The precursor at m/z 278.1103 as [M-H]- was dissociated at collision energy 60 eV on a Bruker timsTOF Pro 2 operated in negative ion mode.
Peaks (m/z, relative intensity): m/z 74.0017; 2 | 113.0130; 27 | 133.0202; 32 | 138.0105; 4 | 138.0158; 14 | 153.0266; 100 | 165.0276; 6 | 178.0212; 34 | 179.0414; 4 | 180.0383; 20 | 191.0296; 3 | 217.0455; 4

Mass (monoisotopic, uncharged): 279.1183. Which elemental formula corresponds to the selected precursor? C14H14F2N3O-. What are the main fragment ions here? 180.0383 C8H4F2N3-; 178.0212 C8H2F2N3-; 165.0276 C8H3F2N2-. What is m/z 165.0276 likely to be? C8H3F2N2-. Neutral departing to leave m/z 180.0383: C6H10O. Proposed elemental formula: C14H15F2N3O. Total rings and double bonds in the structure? 8. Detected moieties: alcohol, aniline nitrogen, benzene ring, pyrimidine, aryl fluoride. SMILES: OC1CCCCC1Nc1ncnc2cc(F)c(F)cc12.
